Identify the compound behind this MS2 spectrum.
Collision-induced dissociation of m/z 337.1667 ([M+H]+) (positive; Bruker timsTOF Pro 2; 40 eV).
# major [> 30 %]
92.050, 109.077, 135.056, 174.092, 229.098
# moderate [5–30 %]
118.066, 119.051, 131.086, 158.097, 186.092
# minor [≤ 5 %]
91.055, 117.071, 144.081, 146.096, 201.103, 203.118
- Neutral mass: 336.1586
- Identify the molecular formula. C19H20N4O2
- Degrees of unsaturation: 12
- Functional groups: urea, benzene ring, pyridine
- Can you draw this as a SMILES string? Cc1ccc(-c2nc(CCNC(=O)NCc3ccccn3)co2)cc1
